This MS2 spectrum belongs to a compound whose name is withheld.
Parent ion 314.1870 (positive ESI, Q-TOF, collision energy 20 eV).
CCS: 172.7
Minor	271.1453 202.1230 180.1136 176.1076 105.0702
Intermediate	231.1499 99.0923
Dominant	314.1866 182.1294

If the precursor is [M+H]+, then M = 314.1870 - 1.0073 = 313.1797 Da.
Q: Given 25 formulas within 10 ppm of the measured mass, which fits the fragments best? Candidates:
C18H23N3O2 +2.2 ppm, 100%
C8H21F2N9O2 +3.5 ppm, 98%
C11H20FN9O +7.1 ppm, 96%
Fragment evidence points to C18H23N3O2; deviation +2.2 ppm, 9 rings plus double bonds.
Subformula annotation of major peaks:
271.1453 C16H19N2O2+, loss of C2H5N
231.1499 C14H19N2O+, loss of C4H5NO
182.1294 C9H16N3O+, loss of C9H8O
99.0923 C5H11N2+, loss of C13H13NO2
These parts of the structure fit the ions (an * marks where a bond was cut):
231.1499 *CN1CCN(C(=O)CCc2ccccc2)CC1
182.1294 *N1CCN(Cc2cc(C)on2)CC1
99.0923 *CN1CCN(*)CC1
Conclusion: 1-{4-[(5-methyl-1,2-oxazol-3-yl)methyl]piperazin-1-yl}-3-phenylpropan-1-one, C18H23N3O2, Cc1cc(CN2CCN(C(=O)CCc3ccccc3)CC2)no1.
